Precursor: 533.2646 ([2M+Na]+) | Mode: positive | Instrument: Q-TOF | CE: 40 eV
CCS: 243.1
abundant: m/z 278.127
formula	C15H17N3O
rdbe	9
